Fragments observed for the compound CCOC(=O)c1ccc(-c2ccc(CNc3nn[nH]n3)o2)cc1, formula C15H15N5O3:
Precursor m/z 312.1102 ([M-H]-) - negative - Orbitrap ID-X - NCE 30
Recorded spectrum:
|idx|m/z|norm. int.|Ion|
|:---|:---|:---|:---|
|1|41.0142|5||
|2|42.0094|18||
|3|83.0233|68|CHN5-|
|4|215.0708|3|C13H11O3-|
|5|229.0870|10|C14H13O3-|
|6|241.0623|3||
|7|269.0932|100||
|8|312.1106|20|C15H14N5O3-|
